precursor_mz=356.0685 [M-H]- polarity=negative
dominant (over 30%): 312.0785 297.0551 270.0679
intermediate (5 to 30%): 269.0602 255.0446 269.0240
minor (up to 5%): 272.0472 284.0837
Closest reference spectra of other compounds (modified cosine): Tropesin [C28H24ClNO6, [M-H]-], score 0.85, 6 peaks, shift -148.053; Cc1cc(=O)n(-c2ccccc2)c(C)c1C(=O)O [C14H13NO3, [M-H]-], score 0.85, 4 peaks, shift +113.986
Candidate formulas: C9H13F6N3O5 (-0.5 ppm), C8H18ClF2N3O8 (+2.0 ppm), C19H16ClNO4 (-2.8 ppm); 59 CHNOPSFCl formulas within 5 ppm
What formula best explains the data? C19H16ClNO4
So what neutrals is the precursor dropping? CO2 (carbon dioxide) to 312.0785
Class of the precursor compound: Organoheterocyclic compounds > Indoles and derivatives > Benzoylindoles
Predicted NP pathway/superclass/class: Alkaloids / Tryptophan alkaloids / Carboline alkaloids
Give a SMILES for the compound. COc1ccc2c(c1)c(CC(=O)O)c(C)n2C(=O)c1ccc(Cl)cc1
Putative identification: indomethacin
What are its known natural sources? Penicillium purpurogenum, Penicillium chrysogenum
MS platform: Orbitrap ID-X
Energy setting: 20% (normalized)
